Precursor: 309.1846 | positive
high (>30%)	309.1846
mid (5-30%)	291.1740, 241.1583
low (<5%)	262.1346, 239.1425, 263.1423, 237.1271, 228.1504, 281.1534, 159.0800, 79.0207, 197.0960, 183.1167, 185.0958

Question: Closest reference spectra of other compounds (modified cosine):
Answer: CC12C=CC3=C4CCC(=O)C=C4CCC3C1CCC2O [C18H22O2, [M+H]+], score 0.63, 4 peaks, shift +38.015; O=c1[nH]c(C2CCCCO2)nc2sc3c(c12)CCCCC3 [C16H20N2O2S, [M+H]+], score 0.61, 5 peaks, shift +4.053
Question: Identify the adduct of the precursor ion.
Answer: [M+H]+
Question: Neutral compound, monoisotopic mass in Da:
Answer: 308.1776
Question: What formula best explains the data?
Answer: C21H24O2
Question: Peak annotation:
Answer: 291.1740 C21H23O+, 262.1346 C19H18O+, 241.1583 C17H21O+
Question: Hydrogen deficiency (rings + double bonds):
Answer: 10
Question: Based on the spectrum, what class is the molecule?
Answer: Estrane steroids
Question: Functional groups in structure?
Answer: ketone; alcohol; alkyne; steroid-type tetracycle
Question: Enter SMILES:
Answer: C(#C)C1(O)CCC2C3CCC4=CC(=O)CCC4=C3C=CC21CC
Question: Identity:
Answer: Gestrinone
Question: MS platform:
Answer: Orbitrap ID-X
Question: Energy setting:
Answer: 20% (normalized)
